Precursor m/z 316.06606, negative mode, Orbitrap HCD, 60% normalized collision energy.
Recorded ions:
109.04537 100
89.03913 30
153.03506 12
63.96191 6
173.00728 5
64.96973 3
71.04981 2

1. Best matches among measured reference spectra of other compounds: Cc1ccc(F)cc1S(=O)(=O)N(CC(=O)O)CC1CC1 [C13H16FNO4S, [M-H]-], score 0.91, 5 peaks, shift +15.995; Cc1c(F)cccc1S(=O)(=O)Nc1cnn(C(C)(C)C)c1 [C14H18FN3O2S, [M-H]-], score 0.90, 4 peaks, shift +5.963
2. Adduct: [M-H]-
3. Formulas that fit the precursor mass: C13H16FNO5S (0.0 ppm), C16H13ClFN3O (+0.7 ppm), C11H10F3N5O3 (-0.7 ppm), C18H17Cl2N (-1.5 ppm), C8H20ClN5O2S2 (-4.3 ppm); 27 CHNOPSFCl formulas within 5 ppm
4. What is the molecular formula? C13H16FNO5S
5. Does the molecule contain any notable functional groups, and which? carboxylic acid, alcohol, sulfonamide, benzene ring, aryl fluoride
6. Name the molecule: 3-[(3-ethyl-3-hydroxyazetidin-1-yl)sulfonyl]-5-fluoro-4-methylbenzoic acid
7. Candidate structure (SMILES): CCC1(O)CN(S(=O)(=O)c2cc(C(=O)O)cc(F)c2C)C1
